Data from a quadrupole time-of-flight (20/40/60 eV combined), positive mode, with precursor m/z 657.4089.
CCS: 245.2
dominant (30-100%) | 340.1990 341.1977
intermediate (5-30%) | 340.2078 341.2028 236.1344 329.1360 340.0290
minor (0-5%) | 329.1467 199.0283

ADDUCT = [2M+Na]+
NEUTRAL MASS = 317.2103
FORMULA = C18H27N3O2
NAME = 1-[1-(2-methoxyethyl)pyrrolidin-3-yl]-3-(3-phenylcyclobutyl)urea
SMILES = COCCN1CCC(NC(=O)NC2CC(c3ccccc3)C2)C1
